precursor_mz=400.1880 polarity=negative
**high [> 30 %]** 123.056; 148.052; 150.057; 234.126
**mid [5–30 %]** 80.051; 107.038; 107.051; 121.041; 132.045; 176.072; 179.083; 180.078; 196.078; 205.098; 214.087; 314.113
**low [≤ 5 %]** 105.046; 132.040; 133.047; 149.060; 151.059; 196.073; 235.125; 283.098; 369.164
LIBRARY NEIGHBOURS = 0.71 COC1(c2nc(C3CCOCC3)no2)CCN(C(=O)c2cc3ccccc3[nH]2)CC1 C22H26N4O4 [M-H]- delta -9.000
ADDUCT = [M-H]-
FORMULA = C21H27N3O5
RDBE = 10
SMILES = COC1(c2nc(C3CCOCC3)no2)CCN(C(=O)c2cc(C)ccc2O)CC1
NAME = 2-{4-methoxy-4-[3-(oxan-4-yl)-1,2,4-oxadiazol-5-yl]piperidine-1-carbonyl}-4-methylphenol
INSTRUMENT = Bruker timsTOF Pro 2
COLLISION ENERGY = 40 eV
CCS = 209.0
